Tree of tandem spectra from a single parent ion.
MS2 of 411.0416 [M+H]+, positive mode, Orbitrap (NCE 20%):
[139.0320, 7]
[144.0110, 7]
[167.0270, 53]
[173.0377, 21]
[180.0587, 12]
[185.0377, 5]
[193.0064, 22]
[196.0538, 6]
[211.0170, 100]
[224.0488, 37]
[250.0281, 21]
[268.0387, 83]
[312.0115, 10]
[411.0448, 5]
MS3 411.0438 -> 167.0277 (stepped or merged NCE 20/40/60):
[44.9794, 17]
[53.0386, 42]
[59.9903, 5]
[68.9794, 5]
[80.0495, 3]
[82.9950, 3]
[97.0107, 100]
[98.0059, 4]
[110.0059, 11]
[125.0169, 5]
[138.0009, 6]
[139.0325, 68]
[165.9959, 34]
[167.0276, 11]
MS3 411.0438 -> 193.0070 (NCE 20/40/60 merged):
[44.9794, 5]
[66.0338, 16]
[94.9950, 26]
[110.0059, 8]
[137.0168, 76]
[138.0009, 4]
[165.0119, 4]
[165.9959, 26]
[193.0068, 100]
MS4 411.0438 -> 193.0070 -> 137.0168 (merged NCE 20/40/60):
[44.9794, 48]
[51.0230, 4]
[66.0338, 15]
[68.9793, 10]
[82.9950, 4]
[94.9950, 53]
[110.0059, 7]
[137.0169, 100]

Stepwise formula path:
C15H15N4O6S2+ -(C8H8N2O5S)-> C7H7N2OS+
C15H15N4O6S2+ -(C7H10N2O4S)-> C8H5N2O2S+ -(C2O2)-> C6H5N2S+
Q: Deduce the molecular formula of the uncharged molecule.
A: C15H14N4O6S2
Q: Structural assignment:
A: Nc1nc(C(=CCC(=O)O)C(=O)NC2C(=O)N3C(C(=O)O)=CCSC23)cs1
Q: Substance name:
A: ceftibuten
